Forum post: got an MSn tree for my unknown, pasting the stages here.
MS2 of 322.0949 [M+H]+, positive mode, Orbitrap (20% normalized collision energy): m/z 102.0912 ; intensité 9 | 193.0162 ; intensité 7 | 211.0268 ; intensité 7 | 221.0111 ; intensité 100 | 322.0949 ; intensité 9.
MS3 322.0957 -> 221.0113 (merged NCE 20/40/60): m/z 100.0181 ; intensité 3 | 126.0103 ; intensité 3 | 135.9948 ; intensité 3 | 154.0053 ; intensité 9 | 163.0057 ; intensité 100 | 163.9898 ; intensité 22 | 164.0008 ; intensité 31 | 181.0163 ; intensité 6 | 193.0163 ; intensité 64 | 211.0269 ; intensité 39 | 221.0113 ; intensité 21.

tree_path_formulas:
C15H17ClN3O3+ -(C5H11NO)-> C10H6ClN2O2+
Give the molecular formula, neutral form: C15H16ClN3O3
Tentative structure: O=C(Cn1cnc2cc(Cl)ccc2c1=O)NCC1CCCO1
